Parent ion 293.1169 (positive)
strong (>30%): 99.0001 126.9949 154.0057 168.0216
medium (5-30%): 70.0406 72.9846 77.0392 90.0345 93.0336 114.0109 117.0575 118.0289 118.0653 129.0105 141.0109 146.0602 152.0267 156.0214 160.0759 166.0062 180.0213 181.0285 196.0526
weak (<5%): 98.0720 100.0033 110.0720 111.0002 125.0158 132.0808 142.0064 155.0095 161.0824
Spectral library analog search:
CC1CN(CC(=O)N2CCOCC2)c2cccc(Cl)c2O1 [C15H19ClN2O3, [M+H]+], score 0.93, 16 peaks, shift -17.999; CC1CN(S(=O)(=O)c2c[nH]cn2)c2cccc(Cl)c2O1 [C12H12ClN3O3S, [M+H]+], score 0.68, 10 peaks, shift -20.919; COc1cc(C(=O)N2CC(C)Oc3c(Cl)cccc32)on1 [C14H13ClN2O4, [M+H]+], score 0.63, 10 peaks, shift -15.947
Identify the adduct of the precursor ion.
[M+H]+
Assigned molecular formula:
C14H17ClN4O
Give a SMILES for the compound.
CCn1nncc1CN1CC(C)Oc2c(Cl)cccc21
Name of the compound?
8-chloro-4-[(1-ethyl-1H-1,2,3-triazol-5-yl)methyl]-2-methyl-3,4-dihydro-2H-1,4-benzoxazine
MS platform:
Bruker timsTOF Pro 2
Collision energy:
60 eV
CCS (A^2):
170.6
